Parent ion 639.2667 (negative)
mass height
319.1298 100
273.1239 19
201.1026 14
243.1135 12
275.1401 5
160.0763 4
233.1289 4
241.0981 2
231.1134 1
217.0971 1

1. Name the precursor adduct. [2M-H]-
2. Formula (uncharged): C16H20N2O5
3. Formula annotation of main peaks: 319.1298 C16H19N2O5-, 275.1401 C15H19N2O3-, 273.1239 C15H17N2O3-, 243.1135 C14H15N2O2-, 201.1026 C12H13N2O-
4. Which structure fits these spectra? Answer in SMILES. COCCN(CC(=O)O)C(=O)c1ccc2c(c1)CCN2C(C)=O
5. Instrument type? Bruker timsTOF Pro 2
6. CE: 20/40/60 eV combined
7. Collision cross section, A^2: 242.3
